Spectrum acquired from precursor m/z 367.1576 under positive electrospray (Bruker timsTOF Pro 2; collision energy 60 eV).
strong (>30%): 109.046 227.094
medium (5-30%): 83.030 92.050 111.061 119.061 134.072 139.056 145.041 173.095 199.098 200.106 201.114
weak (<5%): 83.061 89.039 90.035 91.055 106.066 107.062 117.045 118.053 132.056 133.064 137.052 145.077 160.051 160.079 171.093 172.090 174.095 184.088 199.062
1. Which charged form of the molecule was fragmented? [M+H]+
2. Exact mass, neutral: 366.1492
3. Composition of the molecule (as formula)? C20H19FN4O2
4. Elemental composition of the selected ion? C20H20FN4O2+
5. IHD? 13
6. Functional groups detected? amide; methoxy; benzene ring; aryl fluoride
7. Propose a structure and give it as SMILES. COc1ccc(F)cc1CC(=O)Nc1cccc(-c2nc(C3CC3)n[nH]2)c1
